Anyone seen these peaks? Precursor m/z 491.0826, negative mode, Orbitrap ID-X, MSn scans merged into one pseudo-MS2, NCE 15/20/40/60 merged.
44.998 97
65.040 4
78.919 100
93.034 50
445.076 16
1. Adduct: [M+HCOO]-
2. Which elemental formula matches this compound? C21H23BrN2O4
3. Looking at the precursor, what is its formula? C22H24BrN2O6-
4. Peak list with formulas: 445.076 C21H22BrN2O4-; 93.034 C6H5O-; 78.919 Br-; 65.040 C5H5-; 44.998 CHO2-
5. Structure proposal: COc1ccc(Br)c(C(=O)NCC2CCN(C(=O)Oc3ccccc3)CC2)c1
